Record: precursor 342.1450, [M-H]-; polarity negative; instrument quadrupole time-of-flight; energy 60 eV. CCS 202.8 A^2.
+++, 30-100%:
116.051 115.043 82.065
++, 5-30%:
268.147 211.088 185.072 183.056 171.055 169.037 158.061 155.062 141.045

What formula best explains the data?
C18H21N3O4
Functional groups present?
carboxylic acid, amide, tertiary amine, nitrile, benzene ring, piperazine
Best-matching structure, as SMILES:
N#CCc1cccc(C(=O)N2CCN(C3(C(=O)O)CCOC3)CC2)c1
